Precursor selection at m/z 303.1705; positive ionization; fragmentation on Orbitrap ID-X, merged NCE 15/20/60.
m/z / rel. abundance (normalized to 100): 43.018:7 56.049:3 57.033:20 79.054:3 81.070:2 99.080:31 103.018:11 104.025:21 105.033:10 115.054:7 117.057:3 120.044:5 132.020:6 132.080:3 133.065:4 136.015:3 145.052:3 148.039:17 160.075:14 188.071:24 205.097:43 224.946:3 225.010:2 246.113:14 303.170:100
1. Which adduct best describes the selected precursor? [M+H]+
2. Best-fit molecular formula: C17H22N2O3
3. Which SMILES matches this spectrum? CC1(NC(=O)c2ccc(C(=O)NC3CC3)cc2)CCCOC1
4. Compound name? N1-cyclopropyl-N4-(3-methyloxan-3-yl)benzene-1,4-dicarboxamide
